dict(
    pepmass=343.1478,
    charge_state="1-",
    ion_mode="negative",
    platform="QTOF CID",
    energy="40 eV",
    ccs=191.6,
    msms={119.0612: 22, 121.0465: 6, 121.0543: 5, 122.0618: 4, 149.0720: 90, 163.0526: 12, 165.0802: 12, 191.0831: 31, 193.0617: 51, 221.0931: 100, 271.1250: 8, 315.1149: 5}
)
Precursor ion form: [M-H]-. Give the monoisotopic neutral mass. 344.1536. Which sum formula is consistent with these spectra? C19H21FN2O3. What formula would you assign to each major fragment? 221.0931 C11H13N2O3-, 193.0617 C9H9N2O3-, 191.0831 C10H11N2O2-, 149.0720 C8H9N2O-, 119.0612 C7H7N2-. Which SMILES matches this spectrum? CCOC(=O)c1[nH]c(C)c(C(=O)N2CC(c3cccc(F)c3)C2)c1C.
